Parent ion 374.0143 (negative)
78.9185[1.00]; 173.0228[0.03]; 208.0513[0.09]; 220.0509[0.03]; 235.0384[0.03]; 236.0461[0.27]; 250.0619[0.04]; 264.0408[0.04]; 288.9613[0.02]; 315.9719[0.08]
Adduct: [M-H]-
Formula: C16H14BrN3O3
Precursor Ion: C16H13BrN3O3-
Diagnostic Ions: 78.9185 = bromide
Class: Organoheterocyclic compounds > Diazanaphthalenes > Benzodiazines
Smiles: COc1cc2ncnc(Nc3ccc(O)c(Br)c3)c2cc1OC
Name: WHI-P154
Instrument: Orbitrap ID-X
Collision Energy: 60% (normalized)
